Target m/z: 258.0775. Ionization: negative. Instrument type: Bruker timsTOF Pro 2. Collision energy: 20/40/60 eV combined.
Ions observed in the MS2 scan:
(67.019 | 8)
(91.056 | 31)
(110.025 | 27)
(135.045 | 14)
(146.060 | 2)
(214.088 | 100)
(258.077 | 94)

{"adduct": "[M-H]-", "formula": "C14H13NO4", "smiles": "c1(C(=O)NCCc2ccc(C(=O)O)cc2)ccoc1"}
